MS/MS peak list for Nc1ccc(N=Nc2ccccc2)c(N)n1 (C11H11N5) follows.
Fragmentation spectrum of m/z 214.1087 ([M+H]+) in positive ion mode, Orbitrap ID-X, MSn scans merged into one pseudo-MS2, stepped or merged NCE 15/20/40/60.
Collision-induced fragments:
strong (>30%): 214.109 [C11H12N5+]
medium (5-30%): 53.026 80.037 82.052 93.057 95.049 122.058 [C5H6N4+] 197.082 [C11H9N4+]
